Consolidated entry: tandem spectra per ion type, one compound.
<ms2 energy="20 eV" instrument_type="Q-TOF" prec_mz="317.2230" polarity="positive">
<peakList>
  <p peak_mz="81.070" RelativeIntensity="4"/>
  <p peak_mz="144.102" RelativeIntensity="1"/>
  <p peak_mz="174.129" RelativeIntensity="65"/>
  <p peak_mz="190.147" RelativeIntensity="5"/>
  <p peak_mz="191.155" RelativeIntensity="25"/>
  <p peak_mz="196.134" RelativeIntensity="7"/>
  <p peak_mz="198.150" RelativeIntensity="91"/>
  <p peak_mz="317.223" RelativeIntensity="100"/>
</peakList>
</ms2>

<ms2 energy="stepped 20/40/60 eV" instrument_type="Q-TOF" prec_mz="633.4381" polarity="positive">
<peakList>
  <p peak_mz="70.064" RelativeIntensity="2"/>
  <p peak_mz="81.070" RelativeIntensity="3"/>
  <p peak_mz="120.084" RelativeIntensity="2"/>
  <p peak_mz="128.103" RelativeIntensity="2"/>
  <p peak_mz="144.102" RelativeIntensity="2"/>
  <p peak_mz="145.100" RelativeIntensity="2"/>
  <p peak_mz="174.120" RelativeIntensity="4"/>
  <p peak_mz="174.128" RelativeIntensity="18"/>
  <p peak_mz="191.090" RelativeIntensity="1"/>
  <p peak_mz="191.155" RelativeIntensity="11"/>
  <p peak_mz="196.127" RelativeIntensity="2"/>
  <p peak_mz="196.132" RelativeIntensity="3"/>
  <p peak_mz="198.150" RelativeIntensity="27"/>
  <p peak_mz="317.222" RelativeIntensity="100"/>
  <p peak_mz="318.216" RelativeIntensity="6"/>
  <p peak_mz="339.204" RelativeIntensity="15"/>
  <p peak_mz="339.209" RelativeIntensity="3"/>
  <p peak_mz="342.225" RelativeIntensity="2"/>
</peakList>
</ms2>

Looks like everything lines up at 316.2157 from 317.2230 as [M+H]+, 316.2154 from 633.4381 as [2M+H]+ neutral.
{"formula": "C19H28N2O2", "fragments": "from the [2M+H]+ precursor, 317.222 C19H29N2O2+; 198.150 C11H20NO2+; 196.132 C11H18NO2+; 191.155 C12H19N2+; 174.128 C12H16N+", "smiles": "O=C(C1CCC(O)CC1)N1Cc2ccccc2N(C)CC1CC"}
